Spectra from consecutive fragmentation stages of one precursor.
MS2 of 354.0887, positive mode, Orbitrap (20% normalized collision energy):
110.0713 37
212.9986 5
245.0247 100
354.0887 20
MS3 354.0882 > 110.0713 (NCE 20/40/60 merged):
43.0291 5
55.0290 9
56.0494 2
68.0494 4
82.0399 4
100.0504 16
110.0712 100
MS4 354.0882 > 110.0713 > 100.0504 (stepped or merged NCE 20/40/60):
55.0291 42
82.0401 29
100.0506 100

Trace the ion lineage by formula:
C15H18Cl2N5O+ -(C10H10Cl2N2O)-> C5H8N3+
Q: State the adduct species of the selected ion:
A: [M+H]+
Q: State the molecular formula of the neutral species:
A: C15H17Cl2N5O
Q: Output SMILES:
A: COC1CC(c2nnc3n2CCC3)N(c2ncc(Cl)cc2Cl)C1
Q: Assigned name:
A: 3,5-dichloro-2-[(2S,4R)-4-methoxy-2-{5H,6H,7H-pyrrolo[2,1-c][1,2,4]triazol-3-yl}pyrrolidin-1-yl]pyridine
